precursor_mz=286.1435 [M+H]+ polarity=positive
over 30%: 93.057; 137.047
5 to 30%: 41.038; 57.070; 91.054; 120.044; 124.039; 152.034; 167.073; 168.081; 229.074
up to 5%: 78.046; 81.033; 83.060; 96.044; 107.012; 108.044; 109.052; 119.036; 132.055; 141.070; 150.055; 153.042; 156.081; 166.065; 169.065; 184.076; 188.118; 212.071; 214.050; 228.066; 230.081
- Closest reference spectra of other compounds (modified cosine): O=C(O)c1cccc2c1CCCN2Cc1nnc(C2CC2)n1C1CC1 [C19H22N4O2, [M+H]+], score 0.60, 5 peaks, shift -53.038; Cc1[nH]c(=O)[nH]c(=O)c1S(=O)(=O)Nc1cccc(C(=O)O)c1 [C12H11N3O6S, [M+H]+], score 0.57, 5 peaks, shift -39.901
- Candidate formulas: C17H19NO3 (-0.9 ppm), C9H23N3O5S (+1.3 ppm), C12H19F4NO2 (+3.6 ppm); 15 CHNOPSFCl formulas within 5 ppm
- Formula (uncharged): C17H19NO3
- Any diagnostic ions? 57.070 = butyl cation
- Functional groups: carboxylic acid, aniline nitrogen, benzene ring
- Structure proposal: CCCCNc1cc(C(=O)O)ccc1Oc1ccccc1
- Instrument: Orbitrap ID-X
- Collision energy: 60% (normalized)
